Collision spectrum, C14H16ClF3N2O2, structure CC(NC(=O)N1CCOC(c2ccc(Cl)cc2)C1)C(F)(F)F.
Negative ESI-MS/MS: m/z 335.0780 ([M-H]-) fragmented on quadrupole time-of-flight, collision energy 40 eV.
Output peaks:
dominant (over 30%): [153.0112 / 166.0430]
intermediate (5 to 30%): [111.0010 / 196.0533]
minor (up to 5%): [68.9958 / 118.0101 / 125.0159 / 167.0259]
Collision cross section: 173.3
